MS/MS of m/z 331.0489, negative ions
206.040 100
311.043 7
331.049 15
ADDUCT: [M-H]-
CANDIDATE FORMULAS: C16H19Cl2FS (-2.0 ppm), C12H11F3N4O2S (+2.1 ppm), C10H22ClN2O2PS2 (+3.9 ppm); 98 CHNOPSFCl formulas within 10 ppm
FORMULA: C12H11F3N4O2S
FRAGMENTS: 311.043 C12H9F2N4O2S-; 206.040 C9H8N3OS-
SMILES: COc1cccc(-c2nsc(NC(=O)NCC(F)(F)F)n2)c1
NAME: 1-[3-(3-methoxyphenyl)-1,2,4-thiadiazol-5-yl]-3-(2,2,2-trifluoroethyl)urea
INSTRUMENT: Bruker timsTOF Pro 2
COLLISION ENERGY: 20/40/60 eV combined
CCS: 173.8
